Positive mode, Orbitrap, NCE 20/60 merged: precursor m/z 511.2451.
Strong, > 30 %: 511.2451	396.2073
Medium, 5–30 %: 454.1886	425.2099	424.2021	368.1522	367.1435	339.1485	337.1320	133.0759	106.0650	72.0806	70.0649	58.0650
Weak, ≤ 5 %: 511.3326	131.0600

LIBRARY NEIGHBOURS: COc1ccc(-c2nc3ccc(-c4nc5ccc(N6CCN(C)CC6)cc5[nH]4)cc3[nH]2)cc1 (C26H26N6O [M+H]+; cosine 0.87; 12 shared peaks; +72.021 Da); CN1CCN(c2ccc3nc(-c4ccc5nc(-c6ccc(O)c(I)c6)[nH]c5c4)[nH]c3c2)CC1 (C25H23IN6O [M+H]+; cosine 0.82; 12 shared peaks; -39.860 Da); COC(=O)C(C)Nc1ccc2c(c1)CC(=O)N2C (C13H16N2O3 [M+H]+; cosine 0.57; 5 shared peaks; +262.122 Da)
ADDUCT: [M+H]+
NEUTRAL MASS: 510.2379
CANDIDATE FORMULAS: C29H30N6O3 (-0.2 ppm), C25H38ClF3O5 (+3.6 ppm), C23H35ClN6O5 (+4.1 ppm), C17H40ClFN6O6S (-4.8 ppm), C14H34F3N10O5P (-4.9 ppm); 142 CHNOPSFCl formulas within 5 ppm
FORMULA: C29H30N6O3
FRAGMENTS: 454.1886 C26H24N5O3+; 72.0806 C4H10N+; 70.0649 C4H8N+; 58.0650 C3H8N+
SMILES: CN1CCN(c2ccc3nc(-c4ccc5nc(-c6cccc(OCCCC(=O)O)c6)[nH]c5c4)[nH]c3c2)CC1
